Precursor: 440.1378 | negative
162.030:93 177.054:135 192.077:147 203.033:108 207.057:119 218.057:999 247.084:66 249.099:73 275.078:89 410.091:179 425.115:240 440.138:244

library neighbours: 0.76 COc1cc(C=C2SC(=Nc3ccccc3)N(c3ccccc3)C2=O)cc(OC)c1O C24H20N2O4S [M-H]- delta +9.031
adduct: [M-H]-
candidate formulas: C21H20FN5O5 (+0.5 ppm), C24H19F4N3O (-3.1 ppm), C13H24F5N5O4S (-4.2 ppm); 106 CHNOPSFCl formulas within 5 ppm
formula: C21H20FN5O5
smiles: COc1cc2nc(NC(=O)CN3C(=O)NC(C)(c4ccc(F)cc4)C3=O)[nH]c2cc1OC
instrument: Orbitrap ID-X
collision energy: NCE 30%
